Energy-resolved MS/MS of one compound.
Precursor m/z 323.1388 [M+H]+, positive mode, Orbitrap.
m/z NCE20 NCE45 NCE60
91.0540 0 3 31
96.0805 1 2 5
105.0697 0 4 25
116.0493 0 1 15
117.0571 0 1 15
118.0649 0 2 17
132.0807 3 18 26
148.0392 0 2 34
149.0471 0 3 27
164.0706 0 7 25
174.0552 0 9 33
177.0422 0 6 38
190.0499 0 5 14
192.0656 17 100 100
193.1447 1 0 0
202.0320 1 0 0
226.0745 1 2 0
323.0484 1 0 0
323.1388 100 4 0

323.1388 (C19H19N2O3+) rules the low-energy spectrum, and 192.0656 (C10H10NO3+) rules the high-energy one.
Q: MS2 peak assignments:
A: 192.0656 C10H10NO3+, 190.0499 C10H8NO3+, 177.0422 C9H7NO3+, 174.0552 C10H8NO2+, 164.0706 C9H10NO2+, 149.0471 C8H7NO2+, 148.0392 C8H6NO2+, 132.0807 C9H10N+
Q: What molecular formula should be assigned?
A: C19H18N2O3
Q: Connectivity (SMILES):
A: N12N=C(c3ccc(C)cc3)CC1c1ccc(OC)c(OC)c1C2=O
